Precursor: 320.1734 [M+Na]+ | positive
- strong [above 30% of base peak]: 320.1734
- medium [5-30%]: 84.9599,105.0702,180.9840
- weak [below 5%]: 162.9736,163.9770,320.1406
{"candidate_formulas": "C18H23N3O (+0.2 ppm), C10H25ClFN7 (-0.7 ppm), C8H21F2N9O (+1.6 ppm), C13H23F4N3 (+4.6 ppm); 6 CHNOPSFCl formulas within 5 ppm", "formula": "C18H23N3O", "fragments": "105.0702 C8H9+", "rdbe": "9", "smiles": "C(C(=O)N1CCCCC1c1ccc(C)cc1)c1ccn(C)n1", "instrument": "Orbitrap ID-X", "collision_energy": "stepped or merged NCE 20/45/60"}
